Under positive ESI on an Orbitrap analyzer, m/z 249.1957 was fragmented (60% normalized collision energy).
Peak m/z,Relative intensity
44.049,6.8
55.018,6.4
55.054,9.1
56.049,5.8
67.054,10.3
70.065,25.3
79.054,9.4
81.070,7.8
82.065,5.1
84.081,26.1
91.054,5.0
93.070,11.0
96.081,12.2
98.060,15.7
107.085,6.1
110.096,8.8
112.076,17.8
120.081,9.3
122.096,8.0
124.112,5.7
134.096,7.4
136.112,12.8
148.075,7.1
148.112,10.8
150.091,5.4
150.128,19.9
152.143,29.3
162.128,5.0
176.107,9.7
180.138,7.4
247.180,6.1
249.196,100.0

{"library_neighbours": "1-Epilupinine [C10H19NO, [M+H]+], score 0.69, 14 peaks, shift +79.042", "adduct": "[M+H]+", "formula": "C15H24N2O", "fragments": "152.143 C10H18N+; 84.081 C5H10N+; 70.065 C4H8N+", "class": "Matrine alkaloids", "groups": "lactam, tertiary amine, piperidine", "smiles": "O=C1CCCC2C3CCCN4CCCC(CN12)C34", "main_genus": "Sophora"}
